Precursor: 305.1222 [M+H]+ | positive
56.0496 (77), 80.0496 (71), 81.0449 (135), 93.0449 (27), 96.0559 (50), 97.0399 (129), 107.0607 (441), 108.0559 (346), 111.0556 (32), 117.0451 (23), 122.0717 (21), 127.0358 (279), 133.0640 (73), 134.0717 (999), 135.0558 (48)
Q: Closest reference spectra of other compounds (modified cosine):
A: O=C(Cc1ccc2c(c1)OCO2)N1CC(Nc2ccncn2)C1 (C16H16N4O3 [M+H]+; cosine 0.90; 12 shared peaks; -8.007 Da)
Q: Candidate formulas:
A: C14H19ClF2N2O (-1.6 ppm), C7H16ClF3N8 (+3.5 ppm), C15H14F2N4O (+4.5 ppm), C9H17ClN8O2 (-4.5 ppm); 21 CHNOPSFCl formulas within 5 ppm
Q: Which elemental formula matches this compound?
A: C15H14F2N4O
Q: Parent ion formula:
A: C15H15F2N4O+
Q: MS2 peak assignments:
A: 134.0717 C7H8N3+; 127.0358 C7H5F2+; 108.0559 C5H6N3+; 107.0607 C6H7N2+; 81.0449 C4H5N2+
Q: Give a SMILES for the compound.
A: O=C(Cc1ccc(F)cc1F)NC1CN(c2cnccn2)C1
Q: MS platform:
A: Orbitrap ID-X
Q: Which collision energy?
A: 60% (normalized)
